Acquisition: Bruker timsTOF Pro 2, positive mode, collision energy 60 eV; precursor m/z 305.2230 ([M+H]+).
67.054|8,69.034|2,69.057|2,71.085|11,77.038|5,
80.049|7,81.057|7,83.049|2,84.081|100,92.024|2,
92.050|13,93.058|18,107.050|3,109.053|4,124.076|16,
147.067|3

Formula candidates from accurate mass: C11H28N8S (-0.1 ppm), C15H29FN2O3 (-1.6 ppm), C18H28N2O2 (+2.1 ppm), C13H29ClN6 (+4.9 ppm), C13H26F2N6 (-9.8 ppm); 9 CHNOPSFCl formulas within 10 ppm
Formula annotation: C18H28N2O2
SMILES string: CCC(CC)C(=O)N1CCC(Nc2cccc(OC)c2)CC1
